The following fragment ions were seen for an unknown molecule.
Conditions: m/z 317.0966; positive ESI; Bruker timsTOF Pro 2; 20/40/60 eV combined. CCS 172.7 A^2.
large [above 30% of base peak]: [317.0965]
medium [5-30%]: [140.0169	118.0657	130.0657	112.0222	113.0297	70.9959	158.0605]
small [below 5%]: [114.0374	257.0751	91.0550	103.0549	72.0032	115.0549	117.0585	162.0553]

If [M+H]+ is correct, the neutral compound is 317.0966 - 1.0073 = 316.0893 Da.
66 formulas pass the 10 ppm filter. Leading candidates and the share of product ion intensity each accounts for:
C13H17FN2O4S +0.1 ppm, 87%
C9H16N8OS2 +1.5 ppm, 79%
C16H16N2O3S +3.7 ppm, 89%
Result: C16H16N2O3S explains the most MS/MS signal at +3.7 ppm, RDBE 10.
With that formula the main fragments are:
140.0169 C6H6NOS+, loss of C10H11NO2
130.0657 C9H8N+, loss of C7H9NO3S
118.0657 C8H8N+, loss of C8H9NO3S
113.0297 C5H7NS+, loss of C11H10NO3
112.0222 C5H6NS+, loss of C11H11NO3
Give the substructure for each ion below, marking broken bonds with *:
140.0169 *C(=O)c1sc(C)nc1C
130.0657 *CC1CN(*)c2ccccc21
118.0657 *C1CN(*)c2ccccc21
113.0297 *c1sc(C)nc1C
Correct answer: Cc1nc(C)c(C(=O)N2CC(CC(=O)O)c3ccccc32)s1 with formula C16H16N2O3S
